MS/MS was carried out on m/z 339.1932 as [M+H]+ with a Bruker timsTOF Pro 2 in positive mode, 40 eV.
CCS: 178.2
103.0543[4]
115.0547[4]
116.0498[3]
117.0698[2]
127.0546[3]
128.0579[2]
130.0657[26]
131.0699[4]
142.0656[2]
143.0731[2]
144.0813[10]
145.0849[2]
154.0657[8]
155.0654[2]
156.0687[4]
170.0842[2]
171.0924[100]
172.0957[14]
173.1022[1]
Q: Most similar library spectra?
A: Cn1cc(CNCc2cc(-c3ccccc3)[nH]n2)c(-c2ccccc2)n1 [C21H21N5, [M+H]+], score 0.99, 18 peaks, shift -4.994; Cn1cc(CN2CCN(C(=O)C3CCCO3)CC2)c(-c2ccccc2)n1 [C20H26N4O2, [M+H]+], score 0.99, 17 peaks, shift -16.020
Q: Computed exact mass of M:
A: 338.1855
Q: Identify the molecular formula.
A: C18H22N6O
Q: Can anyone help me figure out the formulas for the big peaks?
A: 171.0924 C11H11N2+, 156.0687 C10H8N2+, 154.0657 C11H8N+
Q: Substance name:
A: 4-[(3S,4S)-4-methoxy-1-[(1-methyl-3-phenyl-1H-pyrazol-4-yl)methyl]pyrrolidin-3-yl]-1H-1,2,3-triazole
Q: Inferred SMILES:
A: COC1CN(Cc2cn(C)nc2-c2ccccc2)CC1c1c[nH]nn1
